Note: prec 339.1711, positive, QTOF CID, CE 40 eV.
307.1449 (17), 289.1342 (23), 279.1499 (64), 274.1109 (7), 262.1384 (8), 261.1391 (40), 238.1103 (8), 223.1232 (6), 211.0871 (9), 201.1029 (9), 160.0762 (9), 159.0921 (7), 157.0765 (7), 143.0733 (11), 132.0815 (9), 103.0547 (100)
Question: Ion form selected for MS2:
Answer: [M+H]+
Question: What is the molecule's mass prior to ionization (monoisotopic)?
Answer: 338.1630
Question: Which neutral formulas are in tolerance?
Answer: C20H22N2O3 (+2.3 ppm), C14H27ClN2O5 (+8.8 ppm), C25H22O (-9.6 ppm); 45 CHNOPSFCl formulas within 10 ppm
Question: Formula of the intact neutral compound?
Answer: C20H22N2O3
Question: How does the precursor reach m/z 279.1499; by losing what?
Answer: C2H4O2
Question: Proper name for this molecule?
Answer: 2-methoxy-N-(2-oxo-2,3,4,5-tetrahydro-1H-1-benzazepin-7-yl)-2-phenylpropanamide
Question: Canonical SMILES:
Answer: C(=O)(Nc1ccc2c(c1)CCCC(=O)N2)C(C)(OC)c1ccccc1
